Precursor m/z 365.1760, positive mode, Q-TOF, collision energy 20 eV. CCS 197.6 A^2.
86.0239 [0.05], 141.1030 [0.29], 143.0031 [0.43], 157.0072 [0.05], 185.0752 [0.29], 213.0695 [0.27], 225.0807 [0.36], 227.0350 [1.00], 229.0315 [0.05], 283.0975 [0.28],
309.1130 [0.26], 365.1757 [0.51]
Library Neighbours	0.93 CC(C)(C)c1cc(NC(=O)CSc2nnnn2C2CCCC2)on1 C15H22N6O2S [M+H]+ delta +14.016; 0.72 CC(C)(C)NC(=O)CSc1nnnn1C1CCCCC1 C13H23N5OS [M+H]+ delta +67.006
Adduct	[M+H]+
Neutral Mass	364.1681
Formula	C16H24N6O2S
Precursor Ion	C16H25N6O2S+
Neutral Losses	C4H8 (butene) to 309.1130
Rdbe	8
Name	N-(3-tert-butyl-1,2-oxazol-5-yl)-2-[(1-cyclohexyl-1H-1,2,3,4-tetrazol-5-yl)sulfanyl]acetamide
Smiles	C1CCCCC1n1nnnc1SCC(=O)Nc1cc(C(C)(C)C)no1
